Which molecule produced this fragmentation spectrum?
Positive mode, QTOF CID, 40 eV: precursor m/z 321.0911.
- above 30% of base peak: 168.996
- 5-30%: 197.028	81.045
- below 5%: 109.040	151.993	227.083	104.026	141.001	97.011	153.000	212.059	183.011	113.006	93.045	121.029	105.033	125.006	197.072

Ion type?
[M+H]+
Identify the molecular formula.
C15H16N2O4S
Proposed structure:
CCS(=O)(=O)c1ccccc1C(=O)Nc1cccnc1OC
